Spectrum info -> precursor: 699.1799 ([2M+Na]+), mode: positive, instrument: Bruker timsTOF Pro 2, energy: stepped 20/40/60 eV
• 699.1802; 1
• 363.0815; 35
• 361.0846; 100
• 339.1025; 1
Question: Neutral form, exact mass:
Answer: 338.0946
Question: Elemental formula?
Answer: C15H16ClFN4O2
